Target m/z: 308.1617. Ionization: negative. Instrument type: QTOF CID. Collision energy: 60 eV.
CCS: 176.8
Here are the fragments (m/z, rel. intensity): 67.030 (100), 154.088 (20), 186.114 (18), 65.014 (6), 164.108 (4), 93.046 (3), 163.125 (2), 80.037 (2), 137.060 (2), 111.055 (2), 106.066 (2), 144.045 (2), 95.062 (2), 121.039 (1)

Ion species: [M-H]-. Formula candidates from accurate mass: C15H23N3O4 (+0.4 ppm), C13H28FN3S2 (-6.1 ppm), C15H24ClN5 (-9.9 ppm); 21 CHNOPSFCl formulas within 10 ppm. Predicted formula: C15H23N3O4. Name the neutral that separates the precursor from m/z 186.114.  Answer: C6H6N2O. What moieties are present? carboxylic acid; amide; methoxy; pyrazole. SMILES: COC1CCCC(C(NC(=O)C(C)n2cccn2)C(=O)O)C1. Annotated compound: 2-(3-methoxycyclohexyl)-2-[2-(1H-pyrazol-1-yl)propanamido]acetic acid.
